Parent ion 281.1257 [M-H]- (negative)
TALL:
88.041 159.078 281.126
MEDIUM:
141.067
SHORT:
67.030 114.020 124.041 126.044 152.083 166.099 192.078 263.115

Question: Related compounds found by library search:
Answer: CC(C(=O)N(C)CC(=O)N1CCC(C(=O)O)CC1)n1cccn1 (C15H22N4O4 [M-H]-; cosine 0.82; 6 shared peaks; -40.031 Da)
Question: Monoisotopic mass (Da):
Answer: 282.1328
Question: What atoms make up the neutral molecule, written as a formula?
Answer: C12H18N4O4
Question: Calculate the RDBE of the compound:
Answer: 6
Question: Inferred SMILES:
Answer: CC(NC(=O)CN(C)C(=O)C(C)n1cccn1)C(=O)O
Question: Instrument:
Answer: Bruker timsTOF Pro 2
Question: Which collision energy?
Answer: 20 eV
Question: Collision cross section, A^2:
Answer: 168.2
